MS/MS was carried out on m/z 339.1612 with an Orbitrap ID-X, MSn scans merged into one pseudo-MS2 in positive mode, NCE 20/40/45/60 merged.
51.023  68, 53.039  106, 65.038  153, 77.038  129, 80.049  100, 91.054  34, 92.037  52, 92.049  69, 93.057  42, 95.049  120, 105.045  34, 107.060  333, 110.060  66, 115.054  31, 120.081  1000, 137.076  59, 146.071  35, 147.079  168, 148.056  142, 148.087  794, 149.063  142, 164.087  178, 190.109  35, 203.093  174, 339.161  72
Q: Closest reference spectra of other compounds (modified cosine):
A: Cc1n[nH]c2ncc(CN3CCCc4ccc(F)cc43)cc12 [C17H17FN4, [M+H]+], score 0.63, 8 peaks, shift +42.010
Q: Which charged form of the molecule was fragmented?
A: [M+H]+
Q: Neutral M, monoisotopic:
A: 338.1543
Q: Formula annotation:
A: C19H19FN4O
Q: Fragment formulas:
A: 203.093 C10H11N4O+, 164.087 C10H11FN+, 148.087 C8H10N3+
Q: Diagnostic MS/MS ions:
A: 91.054 = benzyl/tropylium, 77.038 = phenyl
Q: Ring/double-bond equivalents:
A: 12
Q: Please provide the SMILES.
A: Cc1cc(C(=O)N2CCc3cc(F)cc(C)c3C2)c2c(C)[nH]nc2n1
